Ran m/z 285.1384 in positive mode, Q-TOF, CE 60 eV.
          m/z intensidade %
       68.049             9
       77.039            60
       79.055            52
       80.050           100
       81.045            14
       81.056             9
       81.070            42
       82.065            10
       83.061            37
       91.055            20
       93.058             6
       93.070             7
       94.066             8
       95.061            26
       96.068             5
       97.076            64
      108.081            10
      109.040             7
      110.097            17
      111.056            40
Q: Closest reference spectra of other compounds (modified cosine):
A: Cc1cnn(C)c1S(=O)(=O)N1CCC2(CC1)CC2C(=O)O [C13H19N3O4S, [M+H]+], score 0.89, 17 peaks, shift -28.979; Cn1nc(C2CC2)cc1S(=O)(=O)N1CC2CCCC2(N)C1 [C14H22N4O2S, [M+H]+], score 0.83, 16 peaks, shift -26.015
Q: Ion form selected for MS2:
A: [M+H]+
Q: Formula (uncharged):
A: C12H20N4O2S
Q: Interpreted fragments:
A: 97.076 C5H9N2+, 95.061 C5H7N2+, 91.055 C7H7+, 83.061 C4H7N2+, 81.070 C6H9+, 80.050 C5H6N+, 79.055 C6H7+, 77.039 C6H5+
Q: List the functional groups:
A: primary amine, sulfonamide, pyrrolidine, pyrazole
Q: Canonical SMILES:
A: S(=O)(=O)(c1c(C)cnn1C)N1CC(N)C2(CCC2)C1
